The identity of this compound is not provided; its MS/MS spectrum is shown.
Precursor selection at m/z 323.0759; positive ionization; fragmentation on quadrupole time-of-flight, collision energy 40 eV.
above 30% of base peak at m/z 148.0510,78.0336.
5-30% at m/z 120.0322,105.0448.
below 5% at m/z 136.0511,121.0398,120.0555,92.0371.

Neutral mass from [M+H]+: 323.0759 - 1.0073 = 322.0686 Da.
Taking C14H9F3N4O2 from the 85 candidates at 10 ppm (+2.7 ppm error, RDBE 11).
Diagnostic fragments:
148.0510 C7H6N3O+, loss of C7H4F3NO
120.0555 C6H6N3+, loss of C8H4F3NO2
For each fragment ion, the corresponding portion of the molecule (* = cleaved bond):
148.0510 *Cn1nc2ccccn2c1=O
Our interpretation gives 2-{3-oxo-2H,3H-[1,2,4]triazolo[4,3-a]pyridin-2-yl}-N-(2,3,4-trifluorophenyl)acetamide (C14H9F3N4O2): O=C(Cn1nc2ccccn2c1=O)Nc1ccc(F)c(F)c1F
